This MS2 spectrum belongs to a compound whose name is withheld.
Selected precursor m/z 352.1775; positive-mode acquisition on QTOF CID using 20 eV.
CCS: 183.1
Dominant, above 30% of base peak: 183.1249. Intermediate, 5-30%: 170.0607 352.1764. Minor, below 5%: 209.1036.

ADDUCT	[M+H]+
FORMULA	C19H21N5O2
GROUPS	amide, methoxy, benzene ring, pyrrolidine
SMILES	COC1CN(C(=O)c2c[nH]cc2-c2ccccc2)CC1c1cn(C)nn1
